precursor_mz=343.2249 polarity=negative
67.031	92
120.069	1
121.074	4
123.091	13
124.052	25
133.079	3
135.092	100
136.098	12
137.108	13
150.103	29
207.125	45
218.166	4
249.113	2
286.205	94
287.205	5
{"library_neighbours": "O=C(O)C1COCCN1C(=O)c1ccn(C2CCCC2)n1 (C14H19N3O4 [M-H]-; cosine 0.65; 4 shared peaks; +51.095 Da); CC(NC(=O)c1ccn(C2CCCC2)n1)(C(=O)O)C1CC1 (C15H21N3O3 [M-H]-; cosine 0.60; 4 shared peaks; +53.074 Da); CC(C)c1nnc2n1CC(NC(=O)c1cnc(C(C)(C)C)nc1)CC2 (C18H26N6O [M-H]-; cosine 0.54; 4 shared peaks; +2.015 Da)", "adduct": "[M-H]-", "neutral_mass": "344.2325", "candidate_formulas": "C18H36N2S2 (+0.5 ppm), C18H28N6O (-0.8 ppm), C23H30F2 (+1.8 ppm), C13H28F4N6 (+3.0 ppm); 17 CHNOPSFCl formulas within 10 ppm", "formula": "C18H28N6O", "fragments": "286.205 C16H24N5-, 207.125 C10H15N4O-, 150.103 C8H12N3-, 137.108 C8H13N2-, 135.092 C8H11N2-, 124.052 C5H6N3O-, 123.091 C7H11N2-, 67.031 C3H3N2-", "name": "1-{1-[(3-tert-butyl-1H-pyrazol-4-yl)methyl]piperidin-3-yl}-N-methyl-1H-pyrazole-3-carboxamide", "smiles": "n1[nH]cc(CN2CCCC(n3ccc(C(=O)NC)n3)C2)c1C(C)(C)C", "instrument": "Bruker timsTOF Pro 2", "collision_energy": "40 eV", "ccs": "178.1"}
